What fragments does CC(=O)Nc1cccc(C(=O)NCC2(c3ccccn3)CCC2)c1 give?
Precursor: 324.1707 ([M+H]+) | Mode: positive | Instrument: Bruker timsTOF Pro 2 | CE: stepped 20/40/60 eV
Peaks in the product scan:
strong (>30%): 134.0608 146.0972 162.0557 324.1716
medium (5-30%): 92.0501 117.0580 118.0656 296.1404
